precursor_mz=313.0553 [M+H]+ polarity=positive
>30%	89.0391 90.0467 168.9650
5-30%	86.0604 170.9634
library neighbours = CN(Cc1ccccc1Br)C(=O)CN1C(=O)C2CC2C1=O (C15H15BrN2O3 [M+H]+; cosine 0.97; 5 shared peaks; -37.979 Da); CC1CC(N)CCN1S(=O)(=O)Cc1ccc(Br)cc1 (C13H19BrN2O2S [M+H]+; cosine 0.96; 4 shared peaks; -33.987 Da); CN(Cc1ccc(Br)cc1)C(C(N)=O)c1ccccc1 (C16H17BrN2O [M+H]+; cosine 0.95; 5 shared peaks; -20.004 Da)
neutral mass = 312.0473
formula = C13H17BrN2O2
precursor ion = C13H18BrN2O2+
fragments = 168.9650 C7H6Br+, 90.0467 C7H6+, 89.0391 C7H5+, 86.0604 C4H8NO+
smiles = CN(Cc1ccccc1Br)C(=O)C1CNCCO1
name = N-[(2-bromophenyl)methyl]-N-methylmorpholine-2-carboxamide
instrument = Bruker timsTOF Pro 2
collision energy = 60 eV
ccs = 162.6
